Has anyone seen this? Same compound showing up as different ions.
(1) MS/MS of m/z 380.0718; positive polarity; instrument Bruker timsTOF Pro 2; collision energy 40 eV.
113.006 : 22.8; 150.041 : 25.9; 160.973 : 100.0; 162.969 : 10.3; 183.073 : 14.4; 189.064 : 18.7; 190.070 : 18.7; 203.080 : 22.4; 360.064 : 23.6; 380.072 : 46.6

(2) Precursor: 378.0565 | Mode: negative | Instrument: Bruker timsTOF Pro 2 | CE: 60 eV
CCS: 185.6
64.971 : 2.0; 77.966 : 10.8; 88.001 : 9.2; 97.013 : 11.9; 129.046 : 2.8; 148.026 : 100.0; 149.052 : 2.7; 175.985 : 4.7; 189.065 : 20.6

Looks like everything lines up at 379.0645 from 380.0718 as [M+H]+, 379.0638 from 378.0565 as [M-H]- neutral.
Molecular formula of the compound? C14H16F3N3O2S2
Product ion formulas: from the [M-H]- precursor, 189.065 C8H8F3N2-, 175.985 C5H6NO2S2-, 148.026 C5H10NS2-, 77.966 NO2S-
Enter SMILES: Cc1ccc(S(=O)(=O)NCC2CCc3nc(C(F)(F)F)cn3C2)s1
